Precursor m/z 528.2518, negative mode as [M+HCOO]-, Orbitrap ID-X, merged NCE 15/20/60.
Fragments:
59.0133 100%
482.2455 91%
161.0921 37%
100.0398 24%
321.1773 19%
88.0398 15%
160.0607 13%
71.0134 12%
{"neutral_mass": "483.2540", "precursor_ion": "C19H38N5O12-", "fragments": "482.2455 C18H36N5O10-; 100.0398 C4H6NO2-; 59.0133 C2H3O2-", "neutral_losses": "CH2O2 (formic acid from the adduct) to 482.2455", "diagnostic_ions": "59.0133 = acetate or sugar cross-ring ion", "formula": "C18H37N5O10", "class": "Carbohydrates and carbohydrate conjugates", "smiles": "NCC1OC(OC2C(N)CC(N)C(OC3OC(CO)C(O)C(N)C3O)C2O)C(N)C(O)C1O", "name": "bekanamycin"}
